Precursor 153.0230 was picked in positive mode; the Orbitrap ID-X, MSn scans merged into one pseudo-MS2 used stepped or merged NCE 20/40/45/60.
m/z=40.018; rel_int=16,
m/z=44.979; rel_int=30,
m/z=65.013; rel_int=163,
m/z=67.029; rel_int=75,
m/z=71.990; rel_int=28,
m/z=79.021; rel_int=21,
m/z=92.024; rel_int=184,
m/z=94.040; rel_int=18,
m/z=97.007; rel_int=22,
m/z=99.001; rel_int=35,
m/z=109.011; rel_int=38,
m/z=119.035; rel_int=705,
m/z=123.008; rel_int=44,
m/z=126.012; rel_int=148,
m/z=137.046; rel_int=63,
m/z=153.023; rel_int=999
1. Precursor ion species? [M+H]+
2. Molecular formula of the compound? C5H4N4S
3. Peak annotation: 119.035 C5H3N4+
4. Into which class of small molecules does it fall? Imidazopyrimidines / Purines and purine derivatives
5. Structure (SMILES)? Sc1ncnc2nc[nH]c12
6. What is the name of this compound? mercaptopurine
